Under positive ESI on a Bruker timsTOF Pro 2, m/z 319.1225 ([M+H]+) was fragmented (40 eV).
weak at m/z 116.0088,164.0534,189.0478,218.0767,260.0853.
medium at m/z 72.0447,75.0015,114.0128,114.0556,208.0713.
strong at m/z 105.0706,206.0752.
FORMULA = C15H18N4O2S
SMILES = C(CNC(C)=O)C(=O)Nc1nnc(Cc2ccc(C)cc2)s1
